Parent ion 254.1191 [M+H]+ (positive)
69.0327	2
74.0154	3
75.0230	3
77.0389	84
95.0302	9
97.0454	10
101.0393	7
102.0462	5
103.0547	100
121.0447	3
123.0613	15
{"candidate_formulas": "C13H16FNO3 (+1.6 ppm), C8H19N3O4S (+8.7 ppm), C11H16ClN5 (+9.5 ppm); 16 CHNOPSFCl formulas within 10 ppm", "formula": "C13H16FNO3", "fragments": "123.0613 C8H8F+, 121.0447 C8H6F+, 103.0547 C8H7+, 102.0462 C8H6+, 97.0454 C6H6F+, 95.0302 C6H4F+, 77.0389 C6H5+, 75.0230 C6H3+", "name": "3-[2-(3-fluorophenyl)propanamido]butanoic acid", "smiles": "CC(CC(=O)O)NC(=O)C(C)c1cccc(F)c1", "instrument": "Bruker timsTOF Pro 2", "collision_energy": "60 eV", "ccs": "154.5"}
